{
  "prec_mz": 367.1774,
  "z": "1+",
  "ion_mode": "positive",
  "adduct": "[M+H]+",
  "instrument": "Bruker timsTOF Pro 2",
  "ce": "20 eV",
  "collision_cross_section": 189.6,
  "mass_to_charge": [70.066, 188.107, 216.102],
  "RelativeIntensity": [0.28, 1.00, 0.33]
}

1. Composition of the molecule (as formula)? C20H22N4O3
2. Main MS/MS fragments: 216.102 C13H14NO2+, 188.107 C12H14NO+, 70.066 C4H8N+
3. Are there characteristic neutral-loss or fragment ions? 70.066 = pyrrolinium (proline/pyrrolidine immonium)
4. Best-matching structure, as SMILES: NC(=O)Nc1cccc(NC(=O)C2CCCN2C(=O)Cc2ccccc2)c1
5. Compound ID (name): N-[3-(carbamoylamino)phenyl]-1-(2-phenylacetyl)pyrrolidine-2-carboxamide
